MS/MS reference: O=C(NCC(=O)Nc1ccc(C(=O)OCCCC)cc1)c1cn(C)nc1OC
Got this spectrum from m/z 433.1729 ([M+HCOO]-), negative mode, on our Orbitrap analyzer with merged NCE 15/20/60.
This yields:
387.167 100
194.056 5
192.102 68
179.033 9
136.040 7
135.032 58
92.050 4
91.042 12
43.020 3
